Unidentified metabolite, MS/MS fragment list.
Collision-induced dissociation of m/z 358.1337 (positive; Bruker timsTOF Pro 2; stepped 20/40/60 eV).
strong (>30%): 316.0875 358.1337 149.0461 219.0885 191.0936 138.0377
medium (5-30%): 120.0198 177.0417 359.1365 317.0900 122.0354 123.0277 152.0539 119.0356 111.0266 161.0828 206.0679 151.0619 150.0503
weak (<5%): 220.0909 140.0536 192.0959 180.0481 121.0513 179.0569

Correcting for [M+H]+, the parent compound comes out at 358.1337 - 1.0073 = 357.1264 Da.
Of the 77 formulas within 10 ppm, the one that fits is C17H19N5O2S (+1.3 ppm, RDBE 11).
Taking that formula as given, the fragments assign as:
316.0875 C14H14N5O2S+, loss of propene (C3H6)
219.0885 C10H11N4O2+, loss of C7H9NS
191.0936 C9H11N4O+, loss of C8H9NOS
177.0417 C7H5N4O2+, loss of C10H15NS
149.0461 C6H5N4O+, loss of C11H15NOS
138.0377 C7H8NS+, loss of C10H12N4O2
120.0198 C5H2N3O+, loss of C12H18N2OS
Best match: CC(C)n1ncc2c(=O)n(CC(=O)N3CCc4sccc4C3)cnc21 [C17H19N5O2S]
